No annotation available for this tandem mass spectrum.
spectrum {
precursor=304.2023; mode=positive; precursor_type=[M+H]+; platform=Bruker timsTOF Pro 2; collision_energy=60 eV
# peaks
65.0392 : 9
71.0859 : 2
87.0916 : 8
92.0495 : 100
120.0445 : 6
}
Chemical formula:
C17H25N3O2
Resolved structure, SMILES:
C1CN(C(=O)C(C)(C)CC)CCN1C(=O)Cc1ccccn1
Compound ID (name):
2,2-dimethyl-1-{4-[2-(pyridin-2-yl)acetyl]piperazin-1-yl}butan-1-one
